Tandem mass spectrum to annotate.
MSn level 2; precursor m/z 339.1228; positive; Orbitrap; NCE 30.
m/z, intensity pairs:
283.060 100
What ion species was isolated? [M+H]+. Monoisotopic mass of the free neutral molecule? 338.1154. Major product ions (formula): 283.060 C16H11O5+. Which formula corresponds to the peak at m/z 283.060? C16H11O5+. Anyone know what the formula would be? C20H18O5. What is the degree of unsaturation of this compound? 12. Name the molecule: Wighteone. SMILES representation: CC(C)=CCc1c(O)cc2occ(-c3ccc(O)cc3)c(=O)c2c1O. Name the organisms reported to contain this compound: Lupinus albus, Erythrina suberosa, Erythrina variegata and 24 more.
